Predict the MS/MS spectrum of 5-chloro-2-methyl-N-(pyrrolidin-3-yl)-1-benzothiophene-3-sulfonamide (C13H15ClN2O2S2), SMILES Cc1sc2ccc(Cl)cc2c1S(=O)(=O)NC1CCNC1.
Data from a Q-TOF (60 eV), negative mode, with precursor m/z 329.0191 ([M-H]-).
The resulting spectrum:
msms = [(63.962,26,"O2S-"),(64.970,13,"HO2S-"),(83.060,21,"C4H7N2-"),(108.046,6),(149.039,5,"C4H9N2O2S-"),(166.974,11),(179.980,100,"C9H5ClS-")]
CCS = 170.2
